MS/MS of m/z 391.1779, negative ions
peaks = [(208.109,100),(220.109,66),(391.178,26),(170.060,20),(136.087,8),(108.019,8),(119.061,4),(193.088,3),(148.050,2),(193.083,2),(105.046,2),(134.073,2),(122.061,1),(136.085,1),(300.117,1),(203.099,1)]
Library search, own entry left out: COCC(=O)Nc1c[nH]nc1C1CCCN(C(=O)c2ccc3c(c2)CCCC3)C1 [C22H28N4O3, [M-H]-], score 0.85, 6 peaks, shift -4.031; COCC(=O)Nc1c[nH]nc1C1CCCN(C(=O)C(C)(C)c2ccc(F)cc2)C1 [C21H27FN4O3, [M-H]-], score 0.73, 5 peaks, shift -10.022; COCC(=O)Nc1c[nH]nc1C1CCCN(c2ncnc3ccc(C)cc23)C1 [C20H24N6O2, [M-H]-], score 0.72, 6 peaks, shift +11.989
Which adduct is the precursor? [M-H]-
What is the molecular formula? C22H24N4O3
Annotate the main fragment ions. 220.109 C11H14N3O2-; 208.109 C10H14N3O2-; 170.060 C11H8NO-; 136.087 C7H10N3-; 108.019 C4H2N3O-
Assigned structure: c1cccc2cc(C(=O)N3CCCC(c4n[nH]cc4NC(=O)COC)C3)ccc12
Proposed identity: 2-methoxy-N-{3-[1-(naphthalene-2-carbonyl)piperidin-3-yl]-1H-pyrazol-4-yl}acetamide
MS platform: Bruker timsTOF Pro 2
Collision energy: 40 eV
Collision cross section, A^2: 194.2
